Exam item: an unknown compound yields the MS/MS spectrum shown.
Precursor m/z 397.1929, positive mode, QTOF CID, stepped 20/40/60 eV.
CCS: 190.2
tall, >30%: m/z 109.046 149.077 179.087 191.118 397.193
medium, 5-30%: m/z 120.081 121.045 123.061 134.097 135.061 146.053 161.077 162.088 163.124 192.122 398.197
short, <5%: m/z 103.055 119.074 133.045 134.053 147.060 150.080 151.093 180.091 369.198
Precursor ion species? [M+H]+
What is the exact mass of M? 396.1849
For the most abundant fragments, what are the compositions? 191.118 C11H15N2O+, 179.087 C11H12FO+, 109.046 C7H6F+
Which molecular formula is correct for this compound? C23H25FN2O3
Which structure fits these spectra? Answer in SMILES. Cc1ccc(N2CCN(C(=O)C3(c4cccc(F)c4)CCOCC3)CC2=O)cc1
